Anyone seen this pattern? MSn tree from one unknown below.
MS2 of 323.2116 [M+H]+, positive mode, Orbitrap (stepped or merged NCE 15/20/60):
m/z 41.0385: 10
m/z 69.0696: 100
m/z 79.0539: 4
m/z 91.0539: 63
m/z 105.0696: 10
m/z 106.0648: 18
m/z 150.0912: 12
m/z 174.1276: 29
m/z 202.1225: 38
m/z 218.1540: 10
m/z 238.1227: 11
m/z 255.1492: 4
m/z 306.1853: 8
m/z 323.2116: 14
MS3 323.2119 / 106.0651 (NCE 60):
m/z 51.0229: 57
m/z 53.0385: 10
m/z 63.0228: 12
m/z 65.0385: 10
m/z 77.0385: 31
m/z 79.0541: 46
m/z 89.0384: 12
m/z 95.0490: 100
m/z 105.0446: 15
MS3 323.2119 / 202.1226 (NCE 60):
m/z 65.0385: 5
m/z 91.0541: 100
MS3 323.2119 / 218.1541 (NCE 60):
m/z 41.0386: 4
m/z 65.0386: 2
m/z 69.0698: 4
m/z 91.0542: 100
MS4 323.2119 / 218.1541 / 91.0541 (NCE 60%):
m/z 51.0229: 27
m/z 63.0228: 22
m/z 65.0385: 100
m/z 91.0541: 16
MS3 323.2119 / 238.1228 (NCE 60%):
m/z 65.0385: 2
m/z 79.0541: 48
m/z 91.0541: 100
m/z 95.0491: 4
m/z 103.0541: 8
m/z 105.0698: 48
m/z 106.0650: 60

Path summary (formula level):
C21H27N2O+, minus C14H19NO gives C7H8N+
C21H27N2O+, minus C8H11N gives C13H16NO+
C21H27N2O+, minus C7H7N gives C14H20NO+, minus C7H13NO gives C7H7+
C21H27N2O+, minus C5H11N gives C16H16NO+
What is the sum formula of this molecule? C21H26N2O. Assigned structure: CC(C1CC1)N(Cc1ccccc1)C(=O)CC(N)c1ccccc1.
